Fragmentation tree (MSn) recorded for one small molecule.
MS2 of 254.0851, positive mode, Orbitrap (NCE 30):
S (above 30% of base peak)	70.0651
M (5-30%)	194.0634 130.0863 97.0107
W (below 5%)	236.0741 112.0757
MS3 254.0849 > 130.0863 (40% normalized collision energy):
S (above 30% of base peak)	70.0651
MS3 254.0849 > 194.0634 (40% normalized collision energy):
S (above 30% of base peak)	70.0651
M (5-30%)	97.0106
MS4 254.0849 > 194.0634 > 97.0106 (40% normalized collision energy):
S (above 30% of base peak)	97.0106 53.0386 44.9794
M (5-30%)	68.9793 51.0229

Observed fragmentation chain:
C12H16NO3S+ -(C6H4OS)-> C6H12NO2+
C12H16NO3S+ -(C2H4O2)-> C10H12NOS+ -(C5H7NO)-> C5H5S+
In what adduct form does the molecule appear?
[M+H]+
Which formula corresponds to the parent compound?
C12H15NO3S
Please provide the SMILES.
O=C(O)CC1CCCN1C(=O)Cc1ccsc1
